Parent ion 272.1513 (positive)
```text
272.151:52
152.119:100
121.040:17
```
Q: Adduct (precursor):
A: [M+H]+
Q: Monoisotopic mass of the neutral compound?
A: 271.1433
Q: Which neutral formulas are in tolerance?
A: C14H17N5O (+2.6 ppm), C10H23ClFN3O2 (-8.3 ppm), C11H21N5OS (-9.8 ppm); 14 CHNOPSFCl formulas within 10 ppm
Q: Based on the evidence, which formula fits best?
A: C14H17N5O
Q: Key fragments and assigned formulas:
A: 152.119 C8H14N3+; 121.040 C6H5N2O+
Q: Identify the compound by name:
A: 6,6-dimethyl-N-(pyridin-2-yl)-5H,6H,7H,8H-[1,2,4]triazolo[4,3-a]pyridine-3-carboxamide
Q: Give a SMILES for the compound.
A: CC1(C)CCc2nnc(C(=O)Nc3ccccn3)n2C1
Q: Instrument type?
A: Bruker timsTOF Pro 2
Q: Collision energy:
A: 20 eV
Q: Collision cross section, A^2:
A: 162.5
